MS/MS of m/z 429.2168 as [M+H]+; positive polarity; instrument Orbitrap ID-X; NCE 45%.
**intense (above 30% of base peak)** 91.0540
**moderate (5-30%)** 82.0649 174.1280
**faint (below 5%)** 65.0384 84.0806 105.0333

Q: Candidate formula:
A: C27H28N2O3
Q: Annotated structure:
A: O=C(COc1ccc(C(=O)c2ccccc2)cc1)NC1CCN(Cc2ccccc2)CC1
Q: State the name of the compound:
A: AdipoRon
